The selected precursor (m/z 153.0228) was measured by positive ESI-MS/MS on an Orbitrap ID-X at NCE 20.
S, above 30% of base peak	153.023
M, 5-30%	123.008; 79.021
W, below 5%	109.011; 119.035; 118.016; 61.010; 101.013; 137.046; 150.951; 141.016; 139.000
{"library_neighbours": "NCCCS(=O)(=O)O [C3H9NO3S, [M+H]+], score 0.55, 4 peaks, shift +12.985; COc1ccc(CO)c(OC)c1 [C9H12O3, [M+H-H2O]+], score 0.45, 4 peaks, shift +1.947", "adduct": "[M+H]+", "candidate_formulas": "C5H4N4S (-0.9 ppm), C4H6ClFN2O (+1.7 ppm), C3H6FN2O2P (+2.8 ppm); 4 CHNOPSFCl formulas within 5 ppm", "formula": "C5H4N4S", "fragments": "119.035 C5H3N4+", "name": "mercaptopurine", "smiles": "c12[nH]cnc1ncnc2S"}
